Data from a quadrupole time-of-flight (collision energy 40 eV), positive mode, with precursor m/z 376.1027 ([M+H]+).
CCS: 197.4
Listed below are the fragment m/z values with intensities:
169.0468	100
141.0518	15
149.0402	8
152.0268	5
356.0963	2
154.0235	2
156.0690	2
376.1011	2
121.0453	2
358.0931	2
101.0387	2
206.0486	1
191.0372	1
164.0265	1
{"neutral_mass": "375.0950", "formula": "C19H16ClF2N3O", "groups": "amide, benzene ring, pyrazole, aryl chloride", "smiles": "Cc1c(NC(=O)c2ccc(C(C)(F)F)cc2)cnn1-c1ccc(Cl)cc1", "name": "N-[1-(4-chlorophenyl)-5-methyl-1H-pyrazol-4-yl]-4-(1,1-difluoroethyl)benzamide"}
